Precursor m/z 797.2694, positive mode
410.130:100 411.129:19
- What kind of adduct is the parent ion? [2M+Na]+
- What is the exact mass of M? 387.1394
- Elemental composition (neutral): C20H19F2N3O3
- Molecular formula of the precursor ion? C40H38F4N6NaO6+
- MS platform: Bruker timsTOF Pro 2
- Which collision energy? 40 eV
- Collision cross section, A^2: 288.0
